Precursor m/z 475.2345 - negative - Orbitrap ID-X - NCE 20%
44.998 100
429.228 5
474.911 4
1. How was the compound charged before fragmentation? [M+HCOO]-
2. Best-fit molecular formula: C26H30N4O2
3. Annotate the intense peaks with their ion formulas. 429.228 C26H29N4O2-
4. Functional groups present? amide, benzene ring, piperidine, pyrimidine
5. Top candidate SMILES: Cc1cc(C)cc(Oc2cc(N3CCC(C(=O)NCCc4ccccc4)CC3)ncn2)c1
6. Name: 1-[6-(3,5-dimethylphenoxy)pyrimidin-4-yl]-N-(2-phenylethyl)piperidine-4-carboxamide
